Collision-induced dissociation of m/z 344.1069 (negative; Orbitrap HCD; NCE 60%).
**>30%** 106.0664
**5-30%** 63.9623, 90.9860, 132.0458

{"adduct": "[M-H]-", "formula": "C17H19N3O3S", "precursor_ion": "C17H18N3O3S-", "fragments": "106.0664 C7H8N-, 90.9860 C2H3O2S-, 63.9623 O2S-", "rdbe": "10", "smiles": "C1CCS(=O)(=O)N1c1cccc(NC(=O)Cc2ccc(C)nc2)c1"}
